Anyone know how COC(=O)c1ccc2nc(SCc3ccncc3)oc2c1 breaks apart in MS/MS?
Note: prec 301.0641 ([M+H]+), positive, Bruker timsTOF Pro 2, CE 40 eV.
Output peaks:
up to 5%: m/z 92.050 [C6H6N+]
5 to 30%: m/z 181.076 / 126.018
over 30%: m/z 268.085 / 267.077 / 237.066 / 209.072 / 178.050 [C9H8NO3+] / 124.022 [C6H6NS+] / 93.058 [C6H7N+] / 80.050 [C5H6N+]
Collision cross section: 177.8
